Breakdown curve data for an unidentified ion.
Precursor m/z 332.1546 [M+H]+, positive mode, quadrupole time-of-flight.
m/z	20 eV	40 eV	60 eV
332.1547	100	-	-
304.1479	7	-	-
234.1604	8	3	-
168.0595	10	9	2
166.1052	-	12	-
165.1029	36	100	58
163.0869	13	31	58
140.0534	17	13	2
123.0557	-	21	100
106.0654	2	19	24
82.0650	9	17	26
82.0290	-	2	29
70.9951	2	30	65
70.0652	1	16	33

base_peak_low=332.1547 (C16H22N5OS+); base_peak_high=123.0557 (C6H7N2O+)
{"fragments": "165.1029 C9H13N2O+; 163.0869 C9H11N2O+; 123.0557 C6H7N2O+; 106.0654 C7H8N+; 82.0650 C5H8N+; 82.0290 C4H4NO+; 70.0652 C4H8N+", "formula": "C16H21N5OS", "smiles": "c1cnc(N2CCCC2)c(OC2CCN(Cc3csnn3)C2)c1", "name": "2-(pyrrolidin-1-yl)-3-({1-[(1,2,3-thiadiazol-4-yl)methyl]pyrrolidin-3-yl}oxy)pyridine"}
